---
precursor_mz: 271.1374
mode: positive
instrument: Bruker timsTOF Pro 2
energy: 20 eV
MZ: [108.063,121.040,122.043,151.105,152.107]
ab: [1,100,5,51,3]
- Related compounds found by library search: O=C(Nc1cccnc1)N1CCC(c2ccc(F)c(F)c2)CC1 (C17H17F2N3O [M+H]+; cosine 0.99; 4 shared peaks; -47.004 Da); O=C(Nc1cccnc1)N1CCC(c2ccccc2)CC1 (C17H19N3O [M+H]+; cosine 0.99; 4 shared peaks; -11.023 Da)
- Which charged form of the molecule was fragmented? [M+H]+
- Identify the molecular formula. C12H16F2N4O
- Report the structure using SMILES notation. O=C(Nc1cccnc1)N1CCN(CC(F)F)CC1
